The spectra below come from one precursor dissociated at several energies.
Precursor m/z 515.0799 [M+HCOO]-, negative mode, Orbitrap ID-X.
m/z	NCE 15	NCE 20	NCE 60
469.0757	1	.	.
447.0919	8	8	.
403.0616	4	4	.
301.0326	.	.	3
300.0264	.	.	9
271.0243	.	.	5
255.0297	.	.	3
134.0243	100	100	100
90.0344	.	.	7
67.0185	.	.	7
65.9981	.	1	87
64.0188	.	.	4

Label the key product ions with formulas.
134.0243 C7H4NO2-, 65.9981 C3NO-
Write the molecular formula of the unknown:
C20H12F6N4O3
Suggested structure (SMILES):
O=C(Nc1cnn(Cc2ccc(C(F)(F)F)cc2C(F)(F)F)c1)c1cc(-c2ccco2)on1
Name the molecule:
Ceapin-A7
